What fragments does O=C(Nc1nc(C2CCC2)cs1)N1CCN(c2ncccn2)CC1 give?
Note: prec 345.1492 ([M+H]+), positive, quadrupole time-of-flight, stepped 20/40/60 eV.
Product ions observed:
122.0712	43
126.0018	9
148.0876	6
149.0821	7
153.0123	92
165.1139	54
181.0437	100
191.0943	6
